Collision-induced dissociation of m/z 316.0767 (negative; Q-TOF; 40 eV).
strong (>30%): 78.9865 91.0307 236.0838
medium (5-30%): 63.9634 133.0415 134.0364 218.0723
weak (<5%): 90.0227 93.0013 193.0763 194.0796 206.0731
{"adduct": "[M-H]-", "neutral_mass": "317.0834", "precursor_ion": "C15H14N3O3S-", "fragments": "236.0838 C14H10N3O-, 218.0723 C14H8N3-, 193.0763 C13H9N2-, 134.0364 C6H4N3O-, 133.0415 C7H5N2O-, 91.0307 C5H3N2-, 78.9865 CH3O2S-, 63.9634 O2S-", "formula": "C15H15N3O3S", "rdbe": "10", "groups": "amide; nitrile; benzene ring", "smiles": "CS(=O)(=O)CC(NC(=O)c1cc(C#N)c[nH]1)c1ccccc1", "name": "4-cyano-N-(2-methanesulfonyl-1-phenylethyl)-1H-pyrrole-2-carboxamide"}
